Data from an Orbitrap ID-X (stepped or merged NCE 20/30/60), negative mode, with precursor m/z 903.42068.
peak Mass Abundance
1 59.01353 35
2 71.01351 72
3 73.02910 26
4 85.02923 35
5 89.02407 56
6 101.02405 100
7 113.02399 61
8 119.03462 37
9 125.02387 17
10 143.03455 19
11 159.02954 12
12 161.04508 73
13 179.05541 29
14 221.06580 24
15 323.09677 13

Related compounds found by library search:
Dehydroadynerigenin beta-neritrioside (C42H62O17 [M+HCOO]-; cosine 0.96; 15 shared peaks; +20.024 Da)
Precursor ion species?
[M+HCOO]-
Neutral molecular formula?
C42H66O18
Diagnostic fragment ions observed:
113.02399 = hexuronic-acid or hexose ring fragment, 59.01353 = acetate or sugar cross-ring ion
What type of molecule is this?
Steroid lactones
Biosynthesis-based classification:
Terpenoids > Steroids > Cardenolides
Suggested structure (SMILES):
COC1C(O)C(OC2CCC3(C)C(CCC4C3CCC3(C)C(C5=CC(=O)OC5)CCC43O)C2)OC(C)C1OC1OC(COC2OC(CO)C(O)C(O)C2O)C(O)C(O)C1O
What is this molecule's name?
Thevetin B
Which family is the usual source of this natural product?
Apocynaceae
